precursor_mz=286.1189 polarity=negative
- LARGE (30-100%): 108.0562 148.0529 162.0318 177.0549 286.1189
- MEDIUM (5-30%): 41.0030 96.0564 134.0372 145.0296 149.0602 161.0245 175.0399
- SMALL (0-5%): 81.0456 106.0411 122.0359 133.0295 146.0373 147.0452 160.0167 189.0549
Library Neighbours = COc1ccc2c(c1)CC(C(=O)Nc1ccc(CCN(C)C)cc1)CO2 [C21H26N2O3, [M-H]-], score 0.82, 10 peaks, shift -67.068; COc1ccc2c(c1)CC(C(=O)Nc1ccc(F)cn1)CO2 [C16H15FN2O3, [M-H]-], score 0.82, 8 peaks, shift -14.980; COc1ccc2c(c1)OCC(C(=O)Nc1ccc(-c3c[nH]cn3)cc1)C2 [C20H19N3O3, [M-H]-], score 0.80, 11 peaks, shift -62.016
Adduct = [M-H]-
Formula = C15H17N3O3
Smiles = COc1ccc2c(c1)CC(C(=O)Nc1cc(C)[nH]n1)CO2
Instrument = Orbitrap ID-X
Collision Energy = stepped or merged NCE 20/30/60
